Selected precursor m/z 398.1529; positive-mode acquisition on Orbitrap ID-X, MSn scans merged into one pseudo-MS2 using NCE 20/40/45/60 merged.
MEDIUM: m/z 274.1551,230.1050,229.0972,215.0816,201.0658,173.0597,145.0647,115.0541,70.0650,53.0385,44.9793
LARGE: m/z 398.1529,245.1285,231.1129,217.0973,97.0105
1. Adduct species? [M+H]+
2. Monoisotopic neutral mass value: 397.1460
3. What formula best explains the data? C21H23N3O3S
4. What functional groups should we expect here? amide; methoxy; benzene ring; thiophene; pyrazole
5. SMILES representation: COc1ccc(-c2cc3n(n2)CCCN(C(=O)Cc2cccs2)C3)cc1OC
